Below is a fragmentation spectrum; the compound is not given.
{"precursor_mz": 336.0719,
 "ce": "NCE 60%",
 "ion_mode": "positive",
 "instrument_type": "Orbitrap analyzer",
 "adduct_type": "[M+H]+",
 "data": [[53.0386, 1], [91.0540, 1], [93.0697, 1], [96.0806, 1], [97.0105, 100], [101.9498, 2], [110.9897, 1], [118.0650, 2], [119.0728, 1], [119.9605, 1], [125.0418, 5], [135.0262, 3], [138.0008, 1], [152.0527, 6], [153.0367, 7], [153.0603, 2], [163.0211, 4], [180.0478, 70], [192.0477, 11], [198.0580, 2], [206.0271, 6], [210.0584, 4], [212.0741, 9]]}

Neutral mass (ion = [M+H]+): 336.0719 - 1.0073 = 335.0646 Da.
5 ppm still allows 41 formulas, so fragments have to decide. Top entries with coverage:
C16H17NO3S2 -1.1 ppm, 99%
C14H11F2N5OS -1.8 ppm, 99%
C10H18N5O2PS2 +2.0 ppm, 99%
Equal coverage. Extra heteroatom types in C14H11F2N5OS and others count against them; C16H17NO3S2 stands (-1.1 ppm, RDBE 9).
Key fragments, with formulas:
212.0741 C10H14NO2S+, loss of C6H4OS
206.0271 C10H8NO2S+, loss of C6H10OS
192.0477 C10H10NOS+, loss of C6H8O2S
180.0478 C9H10NOS+, loss of C7H8O2S
163.0211 C9H7OS+, loss of C7H11NO2S
153.0367 C8H9OS+, loss of C8H9NO2S
152.0527 C8H10NS+, loss of C8H8O3S
125.0418 C7H9S+, loss of C9H9NO3S
97.0105 C5H5S+, loss of C11H13NO3S
Portions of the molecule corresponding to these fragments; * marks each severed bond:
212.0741 *Nc1sc2c(c1C(=O)OC)CCCC2
206.0271 *C(=O)Nc1sc2c(c1C(*)=O)CCCC2
192.0477 *CC(=O)Nc1sc2c(c1*)CCCC2
163.0211 *C(=O)c1c(*)sc2c1CCCC2
Confirmed: COC(=O)c1c(NC(=O)Cc2cccs2)sc2c1CCCC2 (C16H17NO3S2).
